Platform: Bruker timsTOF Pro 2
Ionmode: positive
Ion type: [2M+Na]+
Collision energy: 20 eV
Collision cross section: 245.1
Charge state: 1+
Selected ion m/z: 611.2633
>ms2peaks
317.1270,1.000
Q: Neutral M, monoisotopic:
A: 294.1368
Q: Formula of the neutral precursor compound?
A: C18H18N2O2
Q: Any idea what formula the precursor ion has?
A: C36H36N4NaO4+
Q: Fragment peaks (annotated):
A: 317.1270 C18H18N2NaO2+
